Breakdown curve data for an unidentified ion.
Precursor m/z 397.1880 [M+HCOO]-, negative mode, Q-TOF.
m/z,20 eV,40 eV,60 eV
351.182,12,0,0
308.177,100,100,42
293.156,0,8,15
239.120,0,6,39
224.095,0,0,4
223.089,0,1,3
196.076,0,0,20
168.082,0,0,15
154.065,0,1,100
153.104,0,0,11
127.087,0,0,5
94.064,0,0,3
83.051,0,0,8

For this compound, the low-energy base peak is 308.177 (C19H22N3O-) and the high-energy base peak is 154.065 (C11H8N-).
Write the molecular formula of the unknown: C20H24N4O2. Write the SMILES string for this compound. CC(NC(=O)C1CCCN(C(N)=O)C1)c1ccc(-c2cccnc2)cc1.
